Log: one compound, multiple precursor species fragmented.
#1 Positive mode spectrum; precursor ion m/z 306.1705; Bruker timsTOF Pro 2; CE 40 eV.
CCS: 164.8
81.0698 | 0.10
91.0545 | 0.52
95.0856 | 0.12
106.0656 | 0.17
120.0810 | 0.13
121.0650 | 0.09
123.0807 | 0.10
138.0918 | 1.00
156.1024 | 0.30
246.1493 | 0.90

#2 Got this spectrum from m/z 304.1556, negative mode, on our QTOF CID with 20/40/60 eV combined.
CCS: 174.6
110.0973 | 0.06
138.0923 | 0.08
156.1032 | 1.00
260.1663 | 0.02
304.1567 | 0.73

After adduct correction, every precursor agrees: 305.1632 from 306.1705 as [M+H]+; 305.1629 from 304.1556 as [M-H]-.
1. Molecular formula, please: C17H23NO4
2. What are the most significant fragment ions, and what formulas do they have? from the [M+H]+ precursor, 246.1493 C15H20NO2+; 156.1024 C8H14NO2+; 138.0918 C8H12NO+; 106.0656 C7H8N+; 91.0545 C7H7+
3. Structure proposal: O=C(C(OC)c1ccccc1)N1CCCCC1CCC(=O)O
